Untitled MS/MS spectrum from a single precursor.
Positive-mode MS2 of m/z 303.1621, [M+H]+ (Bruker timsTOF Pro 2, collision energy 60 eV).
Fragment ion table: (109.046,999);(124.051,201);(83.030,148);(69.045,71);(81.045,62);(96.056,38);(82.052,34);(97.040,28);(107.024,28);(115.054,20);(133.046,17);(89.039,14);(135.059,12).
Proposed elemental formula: C16H19FN4O. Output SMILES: n1cc(NC(=O)NC(c2ccc(F)cc2)C2CCC2)cn1C.
